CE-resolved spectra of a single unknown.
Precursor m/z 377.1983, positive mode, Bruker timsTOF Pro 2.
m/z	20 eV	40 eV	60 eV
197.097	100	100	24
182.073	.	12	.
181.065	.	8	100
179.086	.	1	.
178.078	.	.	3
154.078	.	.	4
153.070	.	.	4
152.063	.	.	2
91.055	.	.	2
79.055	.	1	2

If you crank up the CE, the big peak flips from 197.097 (C14H13O+) to 181.065 (C13H9O+).
Q: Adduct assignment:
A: [M+H]+
Q: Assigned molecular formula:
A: C22H24N4O2
Q: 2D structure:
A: n1cc(N2CCC(NCc3ccc(-c4ccccc4OC)cc3)C2=O)cn1C
